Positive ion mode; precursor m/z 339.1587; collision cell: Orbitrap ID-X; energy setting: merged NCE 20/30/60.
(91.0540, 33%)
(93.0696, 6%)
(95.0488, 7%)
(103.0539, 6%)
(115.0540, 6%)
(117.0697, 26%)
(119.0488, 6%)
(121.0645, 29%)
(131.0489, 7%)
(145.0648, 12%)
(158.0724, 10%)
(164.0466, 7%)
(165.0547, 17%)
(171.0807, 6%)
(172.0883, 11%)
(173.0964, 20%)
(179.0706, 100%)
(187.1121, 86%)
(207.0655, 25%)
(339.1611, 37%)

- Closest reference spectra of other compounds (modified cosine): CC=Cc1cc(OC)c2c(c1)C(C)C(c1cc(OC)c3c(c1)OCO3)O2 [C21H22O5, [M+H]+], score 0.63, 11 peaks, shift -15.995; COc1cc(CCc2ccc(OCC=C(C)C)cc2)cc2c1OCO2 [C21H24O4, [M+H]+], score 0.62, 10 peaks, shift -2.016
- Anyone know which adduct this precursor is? [M+H-2H2O]+
- If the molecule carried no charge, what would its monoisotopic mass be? 374.1729
- Candidate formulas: C19H28F2O3S (-0.5 ppm), C21H26O6 (-1.0 ppm), C13H28ClFN4O5 (-1.8 ppm); 41 CHNOPSFCl formulas within 5 ppm
- Formula: C21H26O6
- What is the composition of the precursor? C21H23O4+
- Structural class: Phenylpropanoids and polyketides / Stilbenes
- SMILES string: COc1cc(CCc2ccc(OCC(O)C(C)(C)O)cc2)cc2c1OCO2
- Identify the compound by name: 1-[4-[2-(7-methoxy-1,3-benzodioxol-5-yl)ethyl]phenoxy]-3-methylbutane-2,3-diol
